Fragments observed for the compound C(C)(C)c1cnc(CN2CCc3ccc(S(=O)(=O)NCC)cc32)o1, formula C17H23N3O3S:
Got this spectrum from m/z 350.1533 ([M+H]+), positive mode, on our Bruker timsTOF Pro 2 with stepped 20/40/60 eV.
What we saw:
strong (>30%): 124.076 [C7H10NO+] 239.086 [C11H15N2O2S+] 241.134 [C15H17N2O+] 305.096 [C15H17N2O3S+]
medium (5-30%): 82.065 [C5H8N+] 96.081 [C6H10N+] 113.071 130.066 [C9H8N+] 131.074 [C9H9N+] 213.139 [C14H17N2+] 226.111 [C14H14N2O+] 350.154 [C17H24N3O3S+]
Collision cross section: 182.7
